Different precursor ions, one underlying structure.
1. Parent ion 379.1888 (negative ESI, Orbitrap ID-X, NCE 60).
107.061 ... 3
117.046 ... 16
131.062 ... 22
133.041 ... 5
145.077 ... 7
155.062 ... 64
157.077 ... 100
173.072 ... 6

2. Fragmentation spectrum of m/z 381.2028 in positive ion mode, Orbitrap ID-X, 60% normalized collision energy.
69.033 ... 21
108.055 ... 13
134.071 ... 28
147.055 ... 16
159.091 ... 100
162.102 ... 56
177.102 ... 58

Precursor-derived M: 380.1961 from 379.1888 as [M-H]-; 380.1955 from 381.2028 as [M+H]+.
Question: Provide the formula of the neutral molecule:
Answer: C20H24N6O2
Question: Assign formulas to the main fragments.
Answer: from the [M+H]+ precursor, 177.102 C10H13N2O+; 162.102 C9H12N3+; 159.091 C10H11N2+; 134.071 C7H8N3+; 69.033 C4H5O+
Question: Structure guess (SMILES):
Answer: O=C(Nc1ccccc1N1CCCC1=O)NC1CCCN(c2ncccn2)C1
